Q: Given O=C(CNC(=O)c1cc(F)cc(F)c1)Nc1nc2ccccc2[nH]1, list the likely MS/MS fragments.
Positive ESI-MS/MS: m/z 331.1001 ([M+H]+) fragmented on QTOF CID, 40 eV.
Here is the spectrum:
92.050 <3>
113.020 <4> C6H3F2+
134.072 <100> C7H8N3+
141.015 <45> C7H3F2O+
146.071 <13> C8H8N3+
256.068 <3>
CCS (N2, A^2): 179.4
